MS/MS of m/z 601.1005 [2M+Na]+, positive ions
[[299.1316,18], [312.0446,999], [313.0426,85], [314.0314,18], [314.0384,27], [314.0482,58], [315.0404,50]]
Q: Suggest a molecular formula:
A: C10H15N3O3S2
Q: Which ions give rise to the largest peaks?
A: 312.0446 C10H15N3NaO3S2+
Q: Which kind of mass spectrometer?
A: Bruker timsTOF Pro 2
Q: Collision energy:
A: 20 eV
Q: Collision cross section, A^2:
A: 238.1
